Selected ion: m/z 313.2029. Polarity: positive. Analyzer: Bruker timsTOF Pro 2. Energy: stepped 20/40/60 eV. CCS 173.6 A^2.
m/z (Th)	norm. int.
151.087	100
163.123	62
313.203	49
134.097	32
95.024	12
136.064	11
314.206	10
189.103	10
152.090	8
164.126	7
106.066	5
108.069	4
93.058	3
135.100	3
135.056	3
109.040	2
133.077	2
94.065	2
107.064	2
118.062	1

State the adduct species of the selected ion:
[M+H]+
Uncharged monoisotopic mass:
312.1950
Possible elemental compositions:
C18H24N4O (+2.0 ppm), C8H22F2N10O (+3.2 ppm), C18H32S2 (+3.5 ppm), C17H28O5 (+6.2 ppm), C11H29N4O4P (+9.6 ppm); 20 CHNOPSFCl formulas within 10 ppm
Top-ranked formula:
C18H24N4O
Deduce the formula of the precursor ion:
C18H25N4O+
What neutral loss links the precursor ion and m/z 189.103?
C7H12N2
Candidate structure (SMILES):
C1CCC(c2ccccn2)CN1C(=O)c1c[nH]nc1C(C)(C)C
